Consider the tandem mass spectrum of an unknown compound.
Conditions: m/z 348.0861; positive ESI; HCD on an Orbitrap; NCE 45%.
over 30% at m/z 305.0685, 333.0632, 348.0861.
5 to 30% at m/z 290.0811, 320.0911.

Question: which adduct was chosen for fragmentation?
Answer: [M+H]+
Question: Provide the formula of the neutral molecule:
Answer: C20H13NO5
Question: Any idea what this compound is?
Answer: Hydroxysanguinarine
Question: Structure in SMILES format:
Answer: Cn1c(=O)c2c3c(ccc2c2ccc4cc5c(cc4c21)OCO5)OCO3
Question: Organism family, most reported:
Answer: Papaveraceae
